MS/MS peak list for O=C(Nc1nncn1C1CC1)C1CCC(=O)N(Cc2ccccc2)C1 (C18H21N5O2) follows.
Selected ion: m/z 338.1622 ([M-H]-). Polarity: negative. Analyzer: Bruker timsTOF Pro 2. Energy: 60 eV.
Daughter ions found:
81.046,7%|83.036,44% "C2H3N4-"|95.027,14%|123.056,5% "C6H7N2O-"|123.069,13% "C5H7N4-"|148.077,11% "C9H10NO-"|159.068,4% "C8H7N4-"|160.078,100% "C10H10NO-"|202.087,33% "C12H12NO2-"|256.100,12%|256.109,30%
CCS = 202.7
